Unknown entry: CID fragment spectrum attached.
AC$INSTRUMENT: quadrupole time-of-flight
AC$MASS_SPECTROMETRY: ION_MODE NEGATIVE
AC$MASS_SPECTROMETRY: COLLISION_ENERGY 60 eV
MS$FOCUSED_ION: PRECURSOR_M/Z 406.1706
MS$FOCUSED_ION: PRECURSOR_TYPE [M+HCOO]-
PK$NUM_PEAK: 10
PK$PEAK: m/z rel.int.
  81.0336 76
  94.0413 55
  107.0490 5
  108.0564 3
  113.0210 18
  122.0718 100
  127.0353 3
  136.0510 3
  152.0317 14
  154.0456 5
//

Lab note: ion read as [M+HCOO]-, so M = 406.1706 - 44.9982 = 361.1724 Da.
Mass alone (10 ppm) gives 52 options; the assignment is C18H21F2N5O, error +2.7 ppm, RDBE 10.
Explaining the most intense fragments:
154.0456 C8H6F2N-, loss of C11H16N4O3
152.0317 C8H4F2N-, loss of C11H18N4O3
136.0510 C6H6N3O-, loss of C13H16F2N2O2
127.0353 C7H5F2-, loss of C12H17N5O3
122.0718 C6H8N3-, loss of C13H14F2N2O3
113.0210 C6H3F2-, loss of C13H19N5O3
107.0490 C7H7O-, loss of C12H15F2N5O2
94.0413 C4H4N3-, loss of C15H18F2N2O3
81.0336 C5H5O-, loss of C14H17F2N5O2
Bond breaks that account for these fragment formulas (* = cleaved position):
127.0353 *Cc1ccc(F)c(F)c1
122.0718 *C1CCc2nncn2C1
113.0210 *c1ccc(F)c(F)c1
Best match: O=C(NCC1CN(Cc2ccc(F)c(F)c2)C1)C1CCc2nncn2C1 [C18H21F2N5O]
